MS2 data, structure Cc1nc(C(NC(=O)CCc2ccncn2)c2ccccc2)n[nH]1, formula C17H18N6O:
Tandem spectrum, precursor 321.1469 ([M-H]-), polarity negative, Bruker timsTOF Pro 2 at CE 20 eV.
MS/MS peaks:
mz = [150.067,187.100,188.082,321.147]
intensity = [0.794,0.281,0.173,1.000]
assignment = ["C7H8N3O-","C10H11N4-","","C17H17N6O-"]
